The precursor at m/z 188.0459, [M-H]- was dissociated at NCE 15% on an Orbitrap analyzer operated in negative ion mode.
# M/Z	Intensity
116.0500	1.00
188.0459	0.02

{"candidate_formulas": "C6H11ClF3N (-0.2 ppm), C9H7N3O2 (-3.4 ppm)", "formula": "C9H7N3O2", "precursor_ion": "C9H6N3O2-", "name": "2-(1H-1,2,3-TRIAZOL-1-YL)BENZOIC ACID", "smiles": "O=C(O)c1ccccc1-n1ccnn1"}
